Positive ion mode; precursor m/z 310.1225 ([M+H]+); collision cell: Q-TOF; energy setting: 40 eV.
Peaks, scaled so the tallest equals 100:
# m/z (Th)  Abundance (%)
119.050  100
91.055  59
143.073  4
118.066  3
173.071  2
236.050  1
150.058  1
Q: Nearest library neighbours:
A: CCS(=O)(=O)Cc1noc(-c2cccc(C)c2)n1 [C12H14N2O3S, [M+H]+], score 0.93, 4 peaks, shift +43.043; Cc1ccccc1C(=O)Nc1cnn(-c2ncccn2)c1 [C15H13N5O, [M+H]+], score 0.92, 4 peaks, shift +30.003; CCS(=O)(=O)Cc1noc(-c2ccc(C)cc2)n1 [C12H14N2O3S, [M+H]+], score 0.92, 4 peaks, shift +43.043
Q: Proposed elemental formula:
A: C14H19N3O3S
Q: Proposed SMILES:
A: CCCCS(=O)(=O)NCc1noc(-c2ccccc2C)n1
